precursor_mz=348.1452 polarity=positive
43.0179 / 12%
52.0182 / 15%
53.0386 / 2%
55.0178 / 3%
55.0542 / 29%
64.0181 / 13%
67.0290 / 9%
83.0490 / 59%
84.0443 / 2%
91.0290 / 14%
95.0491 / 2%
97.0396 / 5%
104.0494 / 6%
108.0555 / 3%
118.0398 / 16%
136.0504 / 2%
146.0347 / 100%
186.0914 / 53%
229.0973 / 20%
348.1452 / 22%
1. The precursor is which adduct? [M+H]+
2. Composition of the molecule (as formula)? C19H17N5O2
3. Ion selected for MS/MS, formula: C19H18N5O2+
4. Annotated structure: Cc1oc(-c2ccccc2)nc1CCNC(=O)c1cnn2ccncc12
5. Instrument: Orbitrap ID-X, MSn scans merged into one pseudo-MS2
6. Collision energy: NCE 20/30/40/60 merged
